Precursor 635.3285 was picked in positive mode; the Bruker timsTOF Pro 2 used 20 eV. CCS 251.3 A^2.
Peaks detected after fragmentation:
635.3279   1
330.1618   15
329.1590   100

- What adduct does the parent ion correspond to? [2M+Na]+
- What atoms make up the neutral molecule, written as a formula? C15H22N4O3
